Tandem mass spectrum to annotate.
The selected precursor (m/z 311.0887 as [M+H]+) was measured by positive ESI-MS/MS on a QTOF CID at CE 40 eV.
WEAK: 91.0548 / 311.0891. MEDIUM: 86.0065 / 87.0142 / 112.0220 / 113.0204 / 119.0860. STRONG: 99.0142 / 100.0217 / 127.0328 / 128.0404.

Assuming [M+H]+, subtracting the adduct gives 311.0887 - 1.0073 = 310.0814 Da for the neutral.
For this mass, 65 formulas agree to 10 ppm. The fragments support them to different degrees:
C12H12F2N6S +0.7 ppm, 88%
C14H18N2O2S2 +1.5 ppm, 95%
C11H19FN2O3S2 -2.2 ppm, 95%
C9H19ClN6S2 +4.2 ppm, 95%
Spectrum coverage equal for C14H18N2O2S2 and C9H19ClN6S2. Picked C14H18N2O2S2, +1.5 ppm, RDBE 7.
What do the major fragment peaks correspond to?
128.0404 C5H8N2S+, loss of C9H11O2S
127.0328 C5H7N2S+, loss of C9H12O2S
119.0860 C9H11+, loss of C5H8N2O2S2
112.0220 C5H6NS+, loss of C9H13NO2S
100.0217 C4H6NS+, loss of C10H13NO2S
99.0142 C4H5NS+, loss of C10H14NO2S
86.0065 C3H4NS+, loss of C11H15NO2S
Spectrum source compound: Cc1cc(C)c(S(=O)(=O)NCc2cnc(C)s2)c(C)c1, C14H18N2O2S2.
